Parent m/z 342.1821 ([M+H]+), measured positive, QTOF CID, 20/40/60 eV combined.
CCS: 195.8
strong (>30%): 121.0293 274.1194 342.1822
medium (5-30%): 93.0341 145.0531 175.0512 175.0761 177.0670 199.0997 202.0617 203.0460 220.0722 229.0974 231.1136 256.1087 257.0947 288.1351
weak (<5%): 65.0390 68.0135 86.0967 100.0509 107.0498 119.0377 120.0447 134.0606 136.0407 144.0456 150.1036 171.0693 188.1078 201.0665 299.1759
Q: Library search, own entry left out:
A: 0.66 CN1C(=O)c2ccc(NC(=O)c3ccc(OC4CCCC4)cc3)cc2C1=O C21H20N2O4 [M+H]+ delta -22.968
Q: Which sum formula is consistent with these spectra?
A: C19H23N3O3
Q: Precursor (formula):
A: C19H24N3O3+
Q: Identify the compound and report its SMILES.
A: O=C(Cc1noc(-c2ccc(OCC3CC3)cc2)n1)NC1CCCC1
